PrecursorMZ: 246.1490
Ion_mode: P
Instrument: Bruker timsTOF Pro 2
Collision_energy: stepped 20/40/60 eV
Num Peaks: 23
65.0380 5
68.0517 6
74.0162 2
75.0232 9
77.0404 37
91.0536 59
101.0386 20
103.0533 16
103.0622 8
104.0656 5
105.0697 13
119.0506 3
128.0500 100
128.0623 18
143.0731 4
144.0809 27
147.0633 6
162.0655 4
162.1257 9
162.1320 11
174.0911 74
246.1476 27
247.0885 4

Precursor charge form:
[M+H-CH3OH]+
State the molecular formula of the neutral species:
C16H23NO3
Identify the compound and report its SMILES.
CC1(C)COC(c2ccccc2)CN1C(=O)CCOC
